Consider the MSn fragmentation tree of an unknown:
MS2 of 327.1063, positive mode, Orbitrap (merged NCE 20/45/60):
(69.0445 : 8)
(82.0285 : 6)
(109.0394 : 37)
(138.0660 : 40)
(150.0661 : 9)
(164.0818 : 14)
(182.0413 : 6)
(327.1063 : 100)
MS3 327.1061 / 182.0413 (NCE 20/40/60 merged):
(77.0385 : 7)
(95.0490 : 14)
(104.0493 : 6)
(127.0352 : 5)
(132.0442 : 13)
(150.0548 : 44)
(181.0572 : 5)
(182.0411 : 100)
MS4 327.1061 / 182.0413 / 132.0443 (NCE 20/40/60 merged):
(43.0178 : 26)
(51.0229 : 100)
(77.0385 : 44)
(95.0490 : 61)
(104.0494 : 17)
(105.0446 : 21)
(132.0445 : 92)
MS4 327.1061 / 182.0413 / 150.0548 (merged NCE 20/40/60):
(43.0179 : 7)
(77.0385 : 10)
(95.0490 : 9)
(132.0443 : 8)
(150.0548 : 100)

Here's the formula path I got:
C14H14F3N4O2+, minus C5H8FN3O gives C9H6F2NO+, minus CF2 gives C8H6NO+
- In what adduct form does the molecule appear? [M+H]+
- Neutral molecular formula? C14H13F3N4O2
- Proposed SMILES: COc1ccnc(N2CC(Oc3ccnc(C(F)(F)F)c3)C2)n1
